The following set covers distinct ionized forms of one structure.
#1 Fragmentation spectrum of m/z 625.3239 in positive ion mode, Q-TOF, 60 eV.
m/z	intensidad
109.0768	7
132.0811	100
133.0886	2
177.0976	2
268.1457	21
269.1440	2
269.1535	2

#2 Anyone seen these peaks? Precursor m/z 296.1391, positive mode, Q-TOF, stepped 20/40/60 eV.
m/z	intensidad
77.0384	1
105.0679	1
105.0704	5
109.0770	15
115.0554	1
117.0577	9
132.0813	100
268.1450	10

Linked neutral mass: 312.1583 from 625.3239 as [2M+H]+; 312.1584 from 296.1391 as [M+H-NH3]+
formula: C17H20N4O2
fragments: from the [2M+H]+ precursor, 268.1457 C16H18N3O+; 132.0811 C9H10N+; 109.0768 C6H9N2+
smiles: Cc1n[nH]c(C)c1CC(=O)N1CCc2ccccc2C1C(N)=O
